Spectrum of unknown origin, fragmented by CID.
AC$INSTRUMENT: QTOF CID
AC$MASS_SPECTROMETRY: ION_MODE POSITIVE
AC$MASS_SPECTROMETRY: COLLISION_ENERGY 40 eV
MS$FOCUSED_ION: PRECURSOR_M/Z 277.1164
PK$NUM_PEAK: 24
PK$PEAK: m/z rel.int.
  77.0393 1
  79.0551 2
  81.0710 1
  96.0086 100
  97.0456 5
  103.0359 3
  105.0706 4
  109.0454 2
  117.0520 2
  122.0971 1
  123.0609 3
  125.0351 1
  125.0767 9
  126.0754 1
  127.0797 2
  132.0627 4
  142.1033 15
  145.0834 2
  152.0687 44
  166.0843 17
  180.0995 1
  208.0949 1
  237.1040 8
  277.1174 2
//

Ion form [M+H]+; neutral M computed as 277.1164 - 1.0073 = 276.1091.
Formula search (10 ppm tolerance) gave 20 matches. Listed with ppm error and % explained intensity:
C12H15F3N2O2 +2.0 ppm, 94%
C10H12N8O2 +2.9 ppm, 76%
C9H16N4O6 +7.7 ppm, 74%
m/z 142.1033 is explained by C12H15F3N2O2 as C8H13FN+; no subformula of C10H12N8O2 matches it.
The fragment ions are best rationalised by C12H15F3N2O2 (delta +2.0 ppm, RDBE 5).
Peak-by-peak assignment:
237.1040 C12H14FN2O2+, loss of F2H2
166.0843 C7H11F3N+, loss of C5H5NO2
152.0687 C6H9F3N+, loss of C6H7NO2
142.1033 C8H13FN+, loss of C4H3F2NO2
132.0627 C6H8F2N+, loss of C6H8FNO2
96.0086 C4H2NO2+, loss of C8H14F3N
Interpreted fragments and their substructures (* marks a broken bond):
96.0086 *C(=O)c1ccon1
The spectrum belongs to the C12H15F3N2O2 compound CC1(C)CN(C(=O)c2ccon2)CCC1C(F)(F)F.
